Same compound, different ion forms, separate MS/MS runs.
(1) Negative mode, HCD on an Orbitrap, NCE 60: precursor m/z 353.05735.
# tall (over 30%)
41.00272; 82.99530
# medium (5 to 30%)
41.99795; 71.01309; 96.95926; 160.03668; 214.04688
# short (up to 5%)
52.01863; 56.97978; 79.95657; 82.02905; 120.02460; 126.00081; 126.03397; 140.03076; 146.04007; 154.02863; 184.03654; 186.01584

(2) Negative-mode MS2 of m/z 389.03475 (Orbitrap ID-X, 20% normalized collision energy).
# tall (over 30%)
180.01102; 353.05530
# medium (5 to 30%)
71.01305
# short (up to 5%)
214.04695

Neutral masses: 354.0646 from 353.05735 as [M-H]-; 354.0653 from 389.03475 as [M+Cl]-.
Formula	C16H13F3N2O2S
Fragments	from the [M-H]- precursor, 41.99795 CNO-; 41.00272 C2HO-
Smiles	O=C(Nc1ccccc1C(F)(F)F)C1CN(C(=O)c2cccs2)C1
